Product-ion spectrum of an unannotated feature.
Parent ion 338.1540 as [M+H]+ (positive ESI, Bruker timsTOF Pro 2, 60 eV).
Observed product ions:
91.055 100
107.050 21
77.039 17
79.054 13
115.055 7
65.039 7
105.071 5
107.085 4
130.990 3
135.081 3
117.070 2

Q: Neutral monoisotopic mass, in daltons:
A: 337.1460
Q: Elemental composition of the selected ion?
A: C16H24N3O3S+
Q: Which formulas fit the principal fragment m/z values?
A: 115.055 C9H7+; 107.050 C7H7O+; 91.055 C7H7+; 79.054 C6H7+; 77.039 C6H5+
Q: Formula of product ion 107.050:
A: C7H7O+
Q: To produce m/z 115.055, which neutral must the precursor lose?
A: C7H17N3O3S
Q: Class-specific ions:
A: 91.055 = benzyl/tropylium, 77.039 = phenyl
Q: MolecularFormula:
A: C16H23N3O3S
Q: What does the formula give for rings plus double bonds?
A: 7
Q: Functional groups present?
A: sulfonamide, benzene ring, pyrazole
Q: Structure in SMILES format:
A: CCOc1ccccc1CN(C)S(=O)(=O)c1cnn(C(C)C)c1
